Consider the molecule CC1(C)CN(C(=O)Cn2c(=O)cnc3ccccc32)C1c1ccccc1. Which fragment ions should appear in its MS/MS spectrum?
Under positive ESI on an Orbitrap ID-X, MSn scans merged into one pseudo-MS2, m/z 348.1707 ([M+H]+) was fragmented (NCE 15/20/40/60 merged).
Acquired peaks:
{51.023, 8} [C4H3+]  {77.039, 11} [C6H5+]  {91.054, 2} [C7H7+]  {95.049, 17} [C6H7O+]  {104.049, 25} [C7H6N+]  {105.045, 3}  {131.060, 100} [C8H7N2+]  {145.101, 6} [C11H13+]  {159.055, 53} [C9H7N2O+]  {187.050, 62} [C10H7N2O2+]  {348.170, 2} [C21H22N3O2+].
